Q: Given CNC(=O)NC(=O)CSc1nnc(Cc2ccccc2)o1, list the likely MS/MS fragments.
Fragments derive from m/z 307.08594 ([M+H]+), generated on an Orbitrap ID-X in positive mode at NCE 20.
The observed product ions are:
Abundant (above 30% of base peak): [276.04370	115.05007]
Less abundant (5-30%): [250.06436	191.08131	173.07094	117.06973]
Low abundance (below 5%): [233.03798	132.02243	91.05428]
